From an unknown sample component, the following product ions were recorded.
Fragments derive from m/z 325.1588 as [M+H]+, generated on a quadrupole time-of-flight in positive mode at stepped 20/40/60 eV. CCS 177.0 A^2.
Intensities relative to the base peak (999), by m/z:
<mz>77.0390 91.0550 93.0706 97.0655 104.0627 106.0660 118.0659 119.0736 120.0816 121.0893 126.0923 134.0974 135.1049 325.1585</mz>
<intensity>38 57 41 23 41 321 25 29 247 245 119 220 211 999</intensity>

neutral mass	324.1508
precursor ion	C16H25N2O3S+
fragments	135.1049 C9H13N+, 134.0974 C9H12N+, 126.0923 C7H12NO+, 121.0893 C8H11N+, 120.0816 C8H10N+, 106.0660 C7H8N+, 93.0706 C7H9+, 91.0550 C7H7+
diagnostic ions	77.0390 = phenyl
formula	C16H24N2O3S
rdbe	6
smiles	C1OCCC12CCN(S(=O)(=O)c1ccc(C)c(N(C)C)c1)C2
